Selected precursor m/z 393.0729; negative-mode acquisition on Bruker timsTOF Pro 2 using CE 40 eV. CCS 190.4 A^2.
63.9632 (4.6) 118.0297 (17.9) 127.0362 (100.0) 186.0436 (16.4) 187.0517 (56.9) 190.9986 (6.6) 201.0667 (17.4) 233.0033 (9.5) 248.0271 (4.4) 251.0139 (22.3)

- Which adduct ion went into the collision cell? [M-H]-
- Candidate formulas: C18H16F2N2O4S (+0.7 ppm), C14H19ClF4O6 (-1.1 ppm), C13H20ClN4O6P (-1.8 ppm), C11H22O13S (+5.2 ppm); 206 CHNOPSFCl formulas within 10 ppm
- Top-ranked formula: C18H16F2N2O4S
- Assigned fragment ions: 201.0667 C11H9N2O2-, 190.9986 C7H5F2O2S-, 187.0517 C10H7N2O2-, 186.0436 C10H6N2O2-, 127.0362 C7H5F2-, 63.9632 O2S-
- Index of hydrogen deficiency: 11
- Contained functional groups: sulfone, methoxy, benzene ring, aryl fluoride
- Can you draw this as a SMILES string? c1cc(OC)ccc1-c1noc(C(C)S(=O)(=O)Cc2ccc(F)c(F)c2)n1
- What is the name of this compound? 5-{1-[(3,4-difluorophenyl)methanesulfonyl]ethyl}-3-(4-methoxyphenyl)-1,2,4-oxadiazole
